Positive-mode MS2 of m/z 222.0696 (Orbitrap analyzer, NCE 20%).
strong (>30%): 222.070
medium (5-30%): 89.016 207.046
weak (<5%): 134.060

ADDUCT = [M+H]+
FORMULA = C10H11N3OS
PRECURSOR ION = C10H12N3OS+
FRAGMENTS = 207.046 C9H9N3OS+
SMILES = COc1ccccc1-c1nc(SC)n[nH]1
